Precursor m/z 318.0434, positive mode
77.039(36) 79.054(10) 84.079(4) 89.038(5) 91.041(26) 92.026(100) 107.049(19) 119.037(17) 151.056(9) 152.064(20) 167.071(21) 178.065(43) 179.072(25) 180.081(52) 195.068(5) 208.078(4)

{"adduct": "[M+H-NH3]+", "formula": "C15H14N2O5S", "diagnostic_ions": "77.039 = phenyl", "smiles": "Cc1ccc(C(=O)O)cc1S(=O)(=O)Nc1ccccc1C(N)=O", "instrument": "Bruker timsTOF Pro 2", "collision_energy": "60 eV", "ccs": "165.2"}
